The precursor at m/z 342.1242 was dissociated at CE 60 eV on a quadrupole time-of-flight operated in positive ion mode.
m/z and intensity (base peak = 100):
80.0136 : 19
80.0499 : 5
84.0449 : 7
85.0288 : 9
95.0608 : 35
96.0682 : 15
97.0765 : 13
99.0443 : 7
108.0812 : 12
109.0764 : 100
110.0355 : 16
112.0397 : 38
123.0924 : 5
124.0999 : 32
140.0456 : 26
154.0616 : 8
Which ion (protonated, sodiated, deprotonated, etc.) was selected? [M+H]+. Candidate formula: C13H19N5O4S. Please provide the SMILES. CCn1nc(C)c(S(=O)(=O)Nc2cc(C(=O)OC)n(C)n2)c1C.
